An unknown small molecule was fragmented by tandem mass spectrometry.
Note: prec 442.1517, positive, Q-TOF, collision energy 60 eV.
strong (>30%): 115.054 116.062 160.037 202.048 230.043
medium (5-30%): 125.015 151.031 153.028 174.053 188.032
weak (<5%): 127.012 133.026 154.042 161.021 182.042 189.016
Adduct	[M+H]+
Neutral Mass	441.1431
Precursor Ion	C21H24ClF3N3O2+
Fragments	230.043 C10H7F3NO2+, 202.048 C9H7F3NO+, 160.037 C7H5F3N+
Diagnostic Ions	125.015 = chlorobenzyl
Formula	C21H23ClF3N3O2
Rdbe	10
Groups	amide, tertiary amine, benzene ring, trifluoromethyl, aryl chloride
Smiles	CC(=O)Nc1cc(C(=O)NCC(CN(C)C)c2ccc(Cl)cc2)cc(C(F)(F)F)c1
